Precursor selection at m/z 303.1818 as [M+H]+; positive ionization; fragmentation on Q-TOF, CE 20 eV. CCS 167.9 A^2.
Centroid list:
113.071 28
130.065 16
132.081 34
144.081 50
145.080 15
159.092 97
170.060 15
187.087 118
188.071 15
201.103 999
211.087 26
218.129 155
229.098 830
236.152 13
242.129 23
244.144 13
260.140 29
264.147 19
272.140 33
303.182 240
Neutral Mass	302.1743
Diagnostic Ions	159.092 = tryptophan immonium
Formula	C16H22N4O2
Smiles	CNCCC(=O)NC(Cc1c[nH]c2ccccc12)C(=O)NC
Name	(2S)-3-(1H-indol-3-yl)-N-methyl-2-[3-(methylamino)propanamido]propanamide
